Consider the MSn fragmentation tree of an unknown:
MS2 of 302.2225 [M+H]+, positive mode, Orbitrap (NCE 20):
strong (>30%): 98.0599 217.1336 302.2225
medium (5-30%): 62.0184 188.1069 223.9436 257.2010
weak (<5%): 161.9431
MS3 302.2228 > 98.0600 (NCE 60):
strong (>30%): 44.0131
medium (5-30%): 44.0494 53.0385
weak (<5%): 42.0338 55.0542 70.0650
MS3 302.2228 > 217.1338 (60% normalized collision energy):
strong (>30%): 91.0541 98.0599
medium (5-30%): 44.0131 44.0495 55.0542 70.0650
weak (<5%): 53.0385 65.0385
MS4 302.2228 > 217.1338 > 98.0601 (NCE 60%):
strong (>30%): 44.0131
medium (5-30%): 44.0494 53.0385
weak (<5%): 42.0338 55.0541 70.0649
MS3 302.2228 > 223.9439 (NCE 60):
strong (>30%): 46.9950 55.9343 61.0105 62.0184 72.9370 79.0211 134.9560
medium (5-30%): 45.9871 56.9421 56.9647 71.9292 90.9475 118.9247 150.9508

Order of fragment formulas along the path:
C18H28N3O+ -(C13H20N2)-> C5H8NO+
C18H28N3O+ -(C5H11N)-> C13H17N2O+ -(C8H9N)-> C5H8NO+
FORMULA: C18H27N3O
SMILES: NC(=O)C1(N2CCCCC2)CCN(Cc2ccccc2)CC1
